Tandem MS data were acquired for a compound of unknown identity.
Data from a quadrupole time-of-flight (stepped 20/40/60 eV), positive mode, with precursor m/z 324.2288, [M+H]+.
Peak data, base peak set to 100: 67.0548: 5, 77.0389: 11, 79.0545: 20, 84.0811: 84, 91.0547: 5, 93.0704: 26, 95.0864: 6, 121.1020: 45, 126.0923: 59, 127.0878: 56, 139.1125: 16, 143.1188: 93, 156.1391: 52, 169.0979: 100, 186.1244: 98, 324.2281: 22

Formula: C17H29N3O3
Smiles: CC(=O)N1CCC(NC(=O)NC2(CO)CC3CCC2CC3)CC1
